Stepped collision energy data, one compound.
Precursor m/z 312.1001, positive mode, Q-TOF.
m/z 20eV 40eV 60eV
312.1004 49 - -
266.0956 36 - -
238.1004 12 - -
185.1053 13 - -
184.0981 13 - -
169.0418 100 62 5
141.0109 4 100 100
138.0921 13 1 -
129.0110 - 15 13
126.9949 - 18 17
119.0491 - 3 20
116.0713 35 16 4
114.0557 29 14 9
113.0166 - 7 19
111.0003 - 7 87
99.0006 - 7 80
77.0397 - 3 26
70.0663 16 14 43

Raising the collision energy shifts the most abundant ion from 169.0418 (C9H10ClO+) to 141.0109 (C7H6ClO+).
{"adduct": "[M+H]+", "fragments": "266.0956 C14H17ClNO2+, 238.1004 C13H17ClNO+, 185.1053 C9H15NO3+, 184.0981 C9H14NO3+, 169.0418 C9H10ClO+, 141.0109 C7H6ClO+, 138.0921 C8H12NO+, 129.0110 C6H6ClO+", "formula": "C15H18ClNO4", "smiles": "CCC(Oc1ccccc1Cl)C(=O)N1CCCC1C(=O)O", "name": "1-[2-(2-chlorophenoxy)butanoyl]pyrrolidine-2-carboxylic acid"}
